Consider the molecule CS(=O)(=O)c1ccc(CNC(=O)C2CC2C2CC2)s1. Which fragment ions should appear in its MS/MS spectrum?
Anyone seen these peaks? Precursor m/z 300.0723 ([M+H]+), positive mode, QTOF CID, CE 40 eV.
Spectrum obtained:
+++ > 30 %: 113.006
++ 5–30 %: 81.070 [C6H9+], 85.011 [C4H5S+], 174.989 [C6H7O2S2+]
+ ≤ 5 %: 79.055 [C6H7+], 84.003 [C4H4S+], 109.065 [C7H9O+], 111.998
